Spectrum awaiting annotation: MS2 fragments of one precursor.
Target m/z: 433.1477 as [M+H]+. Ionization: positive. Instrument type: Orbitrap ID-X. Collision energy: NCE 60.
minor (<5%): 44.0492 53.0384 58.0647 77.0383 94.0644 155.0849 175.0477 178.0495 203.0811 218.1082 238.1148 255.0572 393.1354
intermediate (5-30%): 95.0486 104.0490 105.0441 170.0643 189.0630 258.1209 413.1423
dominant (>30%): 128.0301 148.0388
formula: C21H19F3N4O3
smiles: O=C(Cn1c(=O)oc2ccccc21)N1CC2CN(c3ccc(C(F)(F)F)cn3)CC2C1
